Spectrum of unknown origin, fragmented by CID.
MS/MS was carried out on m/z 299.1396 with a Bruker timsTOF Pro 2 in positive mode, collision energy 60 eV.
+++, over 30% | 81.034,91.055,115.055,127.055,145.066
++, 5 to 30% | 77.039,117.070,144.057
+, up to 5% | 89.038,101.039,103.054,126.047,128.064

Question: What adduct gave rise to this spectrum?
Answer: [M+H]+
Question: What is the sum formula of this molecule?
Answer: C17H18N2O3
Question: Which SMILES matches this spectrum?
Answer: Cc1c(CNC(=O)N(C)Cc2ccco2)oc2ccccc12
